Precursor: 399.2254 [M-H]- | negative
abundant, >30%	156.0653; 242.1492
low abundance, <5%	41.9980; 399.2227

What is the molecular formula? C18H32N4O6
Give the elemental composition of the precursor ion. C18H31N4O6-
Structure, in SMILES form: CCC(C)C(NC(=O)N1CCN(C(=O)NC(C(=O)O)C(C)CC)CC1)C(=O)O
Instrument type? Orbitrap ID-X
Collision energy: NCE 20
